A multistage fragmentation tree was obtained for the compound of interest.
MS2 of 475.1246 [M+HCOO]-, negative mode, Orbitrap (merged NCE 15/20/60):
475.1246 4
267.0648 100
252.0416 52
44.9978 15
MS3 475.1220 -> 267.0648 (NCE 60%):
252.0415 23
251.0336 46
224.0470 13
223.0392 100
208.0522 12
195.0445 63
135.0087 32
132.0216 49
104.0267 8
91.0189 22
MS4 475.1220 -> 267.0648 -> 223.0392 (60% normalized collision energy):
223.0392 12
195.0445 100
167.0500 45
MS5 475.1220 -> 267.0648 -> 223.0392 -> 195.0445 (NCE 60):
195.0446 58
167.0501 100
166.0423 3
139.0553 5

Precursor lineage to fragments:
C23H23O11- -(C7H12O7)-> C16H11O4- -(C2H4O)-> C14H7O3- -(CO)-> C13H7O2-
{"formula": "C22H22O9", "smiles": "COc1ccc(-c2coc3cc(OC4OC(CO)C(O)C(O)C4O)ccc3c2=O)cc1", "name": "Ononin"}
